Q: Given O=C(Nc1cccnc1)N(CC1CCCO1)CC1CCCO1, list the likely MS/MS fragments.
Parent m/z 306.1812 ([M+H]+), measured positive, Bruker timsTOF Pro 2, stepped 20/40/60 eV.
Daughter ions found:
# W [≤ 5 %]
212.1286 [C11H18NO3+] 184.1342 [C10H18NO2+] 102.0914 [C5H12NO+] 93.0451 [C5H5N2+] 78.0341 [C5H4N+]
# M [5–30 %]
85.0649 [C5H9O+]
# S [> 30 %]
306.1822 [C16H24N3O3+] 186.1498 [C10H20NO2+] 121.0402 [C6H5N2O+]
